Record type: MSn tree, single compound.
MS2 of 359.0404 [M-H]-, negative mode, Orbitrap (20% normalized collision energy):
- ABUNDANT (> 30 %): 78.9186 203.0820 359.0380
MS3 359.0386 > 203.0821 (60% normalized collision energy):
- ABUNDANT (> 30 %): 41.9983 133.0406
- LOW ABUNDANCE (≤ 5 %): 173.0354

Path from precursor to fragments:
C17H16BrN2O2- -(C6H5Br)-> C11H11N2O2-
FORMULA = C17H17BrN2O2
CLASS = Benzenoids > Benzene and substituted derivatives > Anilides
SMILES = CCCC(=O)Nc1cccc(NC(=O)c2ccccc2Br)c1
